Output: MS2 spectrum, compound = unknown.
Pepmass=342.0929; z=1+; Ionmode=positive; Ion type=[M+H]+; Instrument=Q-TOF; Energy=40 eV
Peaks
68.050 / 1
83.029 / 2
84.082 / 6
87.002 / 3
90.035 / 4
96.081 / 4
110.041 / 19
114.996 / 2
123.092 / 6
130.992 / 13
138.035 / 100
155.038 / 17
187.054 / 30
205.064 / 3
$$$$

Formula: C14H16FN3O4S
Smiles: CC(C)Cn1cnc(S(=O)(=O)Nc2ccc(C(=O)O)cc2F)c1
